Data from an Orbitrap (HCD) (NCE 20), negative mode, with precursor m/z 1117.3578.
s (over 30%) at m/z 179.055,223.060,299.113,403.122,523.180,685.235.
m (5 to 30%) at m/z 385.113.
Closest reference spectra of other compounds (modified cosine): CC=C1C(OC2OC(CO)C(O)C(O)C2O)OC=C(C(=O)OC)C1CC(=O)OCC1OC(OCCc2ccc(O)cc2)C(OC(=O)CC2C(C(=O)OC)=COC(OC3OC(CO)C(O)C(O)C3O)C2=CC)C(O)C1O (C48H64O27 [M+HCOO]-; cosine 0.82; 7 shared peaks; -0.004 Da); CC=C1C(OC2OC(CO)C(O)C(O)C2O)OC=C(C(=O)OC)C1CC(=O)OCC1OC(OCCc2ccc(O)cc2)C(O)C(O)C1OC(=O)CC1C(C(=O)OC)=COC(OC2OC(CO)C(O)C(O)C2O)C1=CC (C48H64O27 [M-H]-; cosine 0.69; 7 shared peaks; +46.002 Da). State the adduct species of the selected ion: [M+HCOO]-. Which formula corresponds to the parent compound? C48H64O27. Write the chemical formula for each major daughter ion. 685.235 C31H41O17-, 523.180 C25H31O12-, 299.113 C14H19O7-. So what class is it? Lipids and lipid-like molecules > Saccharolipids. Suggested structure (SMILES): CC=C1C(OC2OC(CO)C(O)C(O)C2O)OC=C(C(=O)OC)C1CC(=O)OCC1OC(OCCc2ccc(OC(=O)CC3C(C(=O)OC)=COC(OC4OC(CO)C(O)C(O)C4O)C3=CC)cc2)C(O)C(O)C1O. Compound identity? GI-3. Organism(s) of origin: Ligustrum lucidum, Fraxinus excelsior, Fraxinus angustifolia.
